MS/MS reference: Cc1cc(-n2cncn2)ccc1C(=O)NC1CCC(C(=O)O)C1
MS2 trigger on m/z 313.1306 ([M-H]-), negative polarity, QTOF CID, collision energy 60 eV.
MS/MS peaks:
(130.0541; 100.0), (68.0262; 94.8) (C2H2N3-), (131.0619; 69.6), (157.0647; 34.9) (C11H9O-), (158.0722; 15.9) (C9H8N3-)
Ion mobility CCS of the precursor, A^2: 181.3
